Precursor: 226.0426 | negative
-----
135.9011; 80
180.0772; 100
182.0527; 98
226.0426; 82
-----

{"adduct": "[M-H]-", "neutral_mass": "227.0506", "candidate_formulas": "C14H10ClN (-1.3 ppm), C6H14ClN3O2S (+1.5 ppm), C12H6FN3O (+1.7 ppm), C5H14N3O3PS (+2.3 ppm), C9H7F2N3O2 (-3.3 ppm)", "formula": "C9H7F2N3O2", "precursor_ion": "C9H6F2N3O2-", "instrument": "Orbitrap ID-X", "collision_energy": "NCE 15%"}
